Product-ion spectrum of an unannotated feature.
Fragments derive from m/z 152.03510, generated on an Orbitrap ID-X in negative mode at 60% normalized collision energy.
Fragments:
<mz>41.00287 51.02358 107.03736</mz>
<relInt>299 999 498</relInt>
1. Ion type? [M-H]-
2. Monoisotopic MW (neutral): 153.0426
3. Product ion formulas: 107.03736 C6H5NO-
4. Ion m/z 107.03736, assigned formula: C6H5NO-
5. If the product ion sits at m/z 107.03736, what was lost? CHO2
6. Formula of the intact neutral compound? C7H7NO3
7. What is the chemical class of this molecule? Organoheterocyclic compounds > Pyridines and derivatives > Pyridinecarboxylic acids and derivatives
8. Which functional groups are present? carboxylic acid, pyridine
9. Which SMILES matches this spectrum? Cn1cc(C(=O)O)ccc1=O
